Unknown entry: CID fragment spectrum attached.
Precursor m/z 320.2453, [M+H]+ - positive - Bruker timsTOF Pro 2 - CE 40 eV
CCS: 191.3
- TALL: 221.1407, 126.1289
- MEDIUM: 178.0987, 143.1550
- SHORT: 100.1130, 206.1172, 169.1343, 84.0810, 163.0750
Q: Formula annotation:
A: C17H29N5O
Q: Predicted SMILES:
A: CC1CCN(CCNC(=O)Nc2cnc(C(C)(C)C)nc2)CC1
